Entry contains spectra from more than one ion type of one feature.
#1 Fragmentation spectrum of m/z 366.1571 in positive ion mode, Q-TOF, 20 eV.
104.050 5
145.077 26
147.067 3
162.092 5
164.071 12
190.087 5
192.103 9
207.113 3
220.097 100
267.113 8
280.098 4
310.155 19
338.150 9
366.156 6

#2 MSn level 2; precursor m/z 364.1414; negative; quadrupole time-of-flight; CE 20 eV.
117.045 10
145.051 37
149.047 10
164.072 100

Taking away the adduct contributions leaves 365.1498 from 366.1571 as [M+H]+, 365.1487 from 364.1414 as [M-H]-.
Formula	C19H19N5O3
Fragments	from the [M-H]- precursor, 164.072 C9H10NO2-, 149.047 C6H5N4O-, 145.051 C7H5N4-
Smiles	COc1ccc2c(c1)N(C(=O)C(C)n1nnc(-c3ccccc3)n1)CCO2
